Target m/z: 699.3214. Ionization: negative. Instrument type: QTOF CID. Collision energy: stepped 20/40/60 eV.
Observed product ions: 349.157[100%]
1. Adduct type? [2M-H]-
2. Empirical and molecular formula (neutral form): C18H23FN2O4
3. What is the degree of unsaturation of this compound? 8
